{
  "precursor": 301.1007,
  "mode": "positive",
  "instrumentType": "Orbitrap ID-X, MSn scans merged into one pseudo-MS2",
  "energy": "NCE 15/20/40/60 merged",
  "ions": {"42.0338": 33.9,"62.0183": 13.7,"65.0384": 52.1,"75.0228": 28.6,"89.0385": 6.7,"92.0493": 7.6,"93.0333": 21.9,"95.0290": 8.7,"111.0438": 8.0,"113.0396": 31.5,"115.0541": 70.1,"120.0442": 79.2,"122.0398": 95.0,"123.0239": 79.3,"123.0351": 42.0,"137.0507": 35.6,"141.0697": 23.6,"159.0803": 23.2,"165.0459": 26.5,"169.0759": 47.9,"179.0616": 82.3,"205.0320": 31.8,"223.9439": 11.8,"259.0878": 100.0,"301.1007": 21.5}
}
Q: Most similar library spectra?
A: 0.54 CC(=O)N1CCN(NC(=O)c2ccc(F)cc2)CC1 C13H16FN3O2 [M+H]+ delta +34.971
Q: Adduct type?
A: [M+H]+
Q: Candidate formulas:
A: C10H15F3N2O5 (+0.4 ppm), C16H16N2O2S (+0.6 ppm), C11H19F2O5P (-1.3 ppm), C9H16N8S2 (-1.7 ppm), C13H14F6O (-4.9 ppm); 24 CHNOPSFCl formulas within 5 ppm
Q: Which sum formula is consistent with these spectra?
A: C16H16N2O2S
Q: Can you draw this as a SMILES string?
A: Cc1ccc2cc(S(=O)(=O)n3nc(C)cc3C)ccc2c1
